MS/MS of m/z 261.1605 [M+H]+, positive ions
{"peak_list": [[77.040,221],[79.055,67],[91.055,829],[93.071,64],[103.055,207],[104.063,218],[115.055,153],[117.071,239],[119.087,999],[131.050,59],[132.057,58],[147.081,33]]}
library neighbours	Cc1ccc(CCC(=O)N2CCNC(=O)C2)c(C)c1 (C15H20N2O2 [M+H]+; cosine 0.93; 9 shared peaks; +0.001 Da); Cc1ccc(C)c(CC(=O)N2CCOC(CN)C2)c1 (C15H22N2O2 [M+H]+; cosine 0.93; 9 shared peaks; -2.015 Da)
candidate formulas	C15H20N2O2 (+2.9 ppm), C13H25O3P (-3.5 ppm), C10H20F4N2O (+7.9 ppm), C8H17FN8O (+8.8 ppm); 8 CHNOPSFCl formulas within 10 ppm
formula	C15H20N2O2
fragments	119.087 C9H11+; 117.071 C9H9+; 104.063 C8H8+; 91.055 C7H7+; 77.040 C6H5+
smiles	Cc1cc2c(cc1C)OC(C(=O)N1CCC(N)C1)C2
instrument	Bruker timsTOF Pro 2
collision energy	60 eV
ccs	163.2
